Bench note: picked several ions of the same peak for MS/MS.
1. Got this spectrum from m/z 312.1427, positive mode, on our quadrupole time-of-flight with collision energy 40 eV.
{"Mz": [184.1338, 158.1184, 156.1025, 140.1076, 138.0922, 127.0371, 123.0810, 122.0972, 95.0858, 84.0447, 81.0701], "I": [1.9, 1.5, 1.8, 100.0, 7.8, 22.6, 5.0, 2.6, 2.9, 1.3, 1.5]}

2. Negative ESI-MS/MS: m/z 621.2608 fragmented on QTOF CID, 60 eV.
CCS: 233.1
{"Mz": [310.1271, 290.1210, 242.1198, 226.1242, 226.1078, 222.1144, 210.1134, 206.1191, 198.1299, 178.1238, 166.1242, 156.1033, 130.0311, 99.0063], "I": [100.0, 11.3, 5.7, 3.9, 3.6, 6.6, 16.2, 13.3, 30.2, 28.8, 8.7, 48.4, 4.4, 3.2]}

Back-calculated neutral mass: 311.1354 from 312.1427 as [M+H]+, 311.1340 from 621.2608 as [2M-H]-.
Which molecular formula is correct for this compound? C13H20F3NO4
Annotated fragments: from the [2M-H]- precursor, 310.1271 C13H19F3NO4-; 210.1134 C11H16NO3-; 206.1191 C12H16NO2-; 178.1238 C11H16NO-; 156.1033 C8H14NO2-
Substance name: 3-{1-[2-(2,2,2-trifluoroethoxy)propanoyl]piperidin-2-yl}propanoic acid
Identify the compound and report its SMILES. CC(OCC(F)(F)F)C(=O)N1CCCCC1CCC(=O)O
